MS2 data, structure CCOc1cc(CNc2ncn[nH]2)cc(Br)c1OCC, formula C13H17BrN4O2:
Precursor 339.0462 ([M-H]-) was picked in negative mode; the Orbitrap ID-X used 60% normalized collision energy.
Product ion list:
203.0566:5;
202.0486:10;
201.0409:4;
187.0616:8;
185.0458:4;
95.0358:4 (C3H3N4-);
82.0278:70 (C2H2N4-);
78.9182:100 (Br-)
